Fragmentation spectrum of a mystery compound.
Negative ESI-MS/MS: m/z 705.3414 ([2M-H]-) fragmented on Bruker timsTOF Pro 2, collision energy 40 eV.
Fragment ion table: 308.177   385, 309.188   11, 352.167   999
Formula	C20H23N3O3
Smiles	CN1CCCC(CNC(=O)c2ccc(C(=O)O)nc2)C1c1ccccc1
